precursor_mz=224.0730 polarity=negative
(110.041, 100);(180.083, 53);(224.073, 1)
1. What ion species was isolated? [M-H]-
2. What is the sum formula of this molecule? C11H12FNO3
3. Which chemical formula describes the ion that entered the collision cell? C11H11FNO3-
4. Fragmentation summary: 180.083 C10H11FNO-; 110.041 C6H5FN-
5. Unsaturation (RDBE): 6
6. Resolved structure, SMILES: c1(C(=O)O)c(F)cccc1NC(=O)C(C)C
7. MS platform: Orbitrap ID-X
8. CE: NCE 20%
